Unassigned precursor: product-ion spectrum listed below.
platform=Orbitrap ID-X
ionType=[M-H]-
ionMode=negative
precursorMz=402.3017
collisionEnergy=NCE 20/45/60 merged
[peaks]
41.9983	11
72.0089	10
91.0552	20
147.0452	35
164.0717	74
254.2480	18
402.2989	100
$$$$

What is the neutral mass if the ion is [M-H]-? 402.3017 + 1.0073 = 403.3090 Da.
7 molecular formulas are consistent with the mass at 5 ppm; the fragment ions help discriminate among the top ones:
C25H41NO3 +0.8 ppm, 100%
C18H41N7OS -0.9 ppm, 94%
C20H42ClN5O +2.9 ppm, 82%
C19H42N5O2P +3.4 ppm, 35%
C25H41NO3 explains m/z 72.0089 as C2H2NO2-, a fragment for which C18H41N7OS has no subformula.
Taking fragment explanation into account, C25H41NO3 ranks highest (+0.8 ppm; RDBE 6).
Diagnostic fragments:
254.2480 C16H32NO-, loss of C9H8O2
164.0717 C9H10NO2-, loss of C16H30O
147.0452 C9H7O2-, loss of C16H33NO
91.0552 C7H7-, loss of C18H33NO3
72.0089 C2H2NO2-, loss of C23H38O
41.9983 CNO-, loss of C24H40O2; cyanate
Q: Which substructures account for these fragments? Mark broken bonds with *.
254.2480 *NC(=O)CCCCCCCCCCCCC(C)C
164.0717 *NC(Cc1ccccc1)C(=O)O
147.0452 *C(Cc1ccccc1)C(=O)O
91.0552 *Cc1ccccc1
Candidate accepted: CC(C)CCCCCCCCCCCCC(=O)NC(Cc1ccccc1)C(=O)O, C25H41NO3.
What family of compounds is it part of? Amino acids, peptides, and analogues
